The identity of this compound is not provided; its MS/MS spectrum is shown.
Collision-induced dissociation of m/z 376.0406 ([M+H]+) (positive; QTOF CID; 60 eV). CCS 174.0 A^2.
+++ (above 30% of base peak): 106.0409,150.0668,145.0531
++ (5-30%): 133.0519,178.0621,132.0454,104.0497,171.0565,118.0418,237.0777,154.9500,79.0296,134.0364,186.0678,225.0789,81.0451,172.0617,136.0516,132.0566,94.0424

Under [M+H]+, neutral M equals 376.0406 - 1.0073 = 375.0333 Da.
The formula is C15H14BrN5O2 (+0.6 ppm, RDBE 11).
Peak-by-peak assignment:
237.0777 C13H9N4O+, loss of C2H6BrNO
171.0565 C10H7N2O+, loss of C5H8BrN3O
154.9500 C6H4Br+, loss of C9H11N5O2
145.0531 C7H5N4+, loss of C8H10BrNO2
106.0409 C5H4N3+, loss of C10H11BrN2O2
Substructures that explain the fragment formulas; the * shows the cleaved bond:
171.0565 *c1cc(Oc2ccccc2*)ncn1
154.9500 *c1ccccc1Br
106.0409 *CCn1cc(N*)cn1
Candidate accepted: OCCn1cc(Nc2cc(Oc3ccccc3Br)ncn2)cn1, C15H14BrN5O2.
